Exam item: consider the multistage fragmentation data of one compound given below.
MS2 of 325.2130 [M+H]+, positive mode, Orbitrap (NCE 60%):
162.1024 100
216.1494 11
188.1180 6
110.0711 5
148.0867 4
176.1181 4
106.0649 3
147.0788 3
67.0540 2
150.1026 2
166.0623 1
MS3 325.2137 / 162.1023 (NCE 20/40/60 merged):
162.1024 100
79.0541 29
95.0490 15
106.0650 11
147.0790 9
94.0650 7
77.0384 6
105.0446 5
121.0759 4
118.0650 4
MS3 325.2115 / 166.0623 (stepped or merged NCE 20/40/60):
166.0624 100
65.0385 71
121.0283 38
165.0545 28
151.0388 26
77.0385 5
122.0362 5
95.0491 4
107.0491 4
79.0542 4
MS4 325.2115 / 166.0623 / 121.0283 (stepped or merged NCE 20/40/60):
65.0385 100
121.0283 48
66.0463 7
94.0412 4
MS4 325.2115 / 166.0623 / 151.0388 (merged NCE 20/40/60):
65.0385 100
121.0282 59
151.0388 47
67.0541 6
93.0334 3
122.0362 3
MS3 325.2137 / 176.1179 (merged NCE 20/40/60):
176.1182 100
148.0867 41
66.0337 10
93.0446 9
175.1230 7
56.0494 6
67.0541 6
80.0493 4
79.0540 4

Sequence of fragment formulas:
C18H25N6+, minus C9H13N3 gives C9H12N3+
C18H25N6+, minus C8H11N3 gives C10H14N3+
Molecular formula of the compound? C18H24N6. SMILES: Cc1cc(NC2CCN(c3ncnc4c3CCCC4)CC2)ncn1.
